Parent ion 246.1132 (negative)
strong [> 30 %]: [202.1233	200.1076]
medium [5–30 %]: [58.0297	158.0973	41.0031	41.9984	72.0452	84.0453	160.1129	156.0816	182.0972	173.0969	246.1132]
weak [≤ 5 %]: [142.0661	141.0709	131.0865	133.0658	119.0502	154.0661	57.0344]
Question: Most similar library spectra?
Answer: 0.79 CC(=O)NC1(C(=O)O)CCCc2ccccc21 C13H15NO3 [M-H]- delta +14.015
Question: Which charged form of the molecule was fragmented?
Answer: [M-H]-
Question: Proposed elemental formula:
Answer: C14H17NO3
Question: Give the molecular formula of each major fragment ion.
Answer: 202.1233 C13H16NO-, 200.1076 C13H14NO-, 158.0973 C11H12N-, 58.0297 C2H4NO-, 41.0031 C2HO-
Question: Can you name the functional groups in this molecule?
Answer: carboxylic acid; amide; benzene ring; piperidine
Question: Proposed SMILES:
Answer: CC(=O)N1CCC(C(=O)O)(c2ccccc2)CC1
Question: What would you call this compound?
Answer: 1-acetyl-4-phenylpiperidine-4-carboxylic acid
Question: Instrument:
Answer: Orbitrap ID-X, MSn scans merged into one pseudo-MS2
Question: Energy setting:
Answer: stepped or merged NCE 15/20/40/60
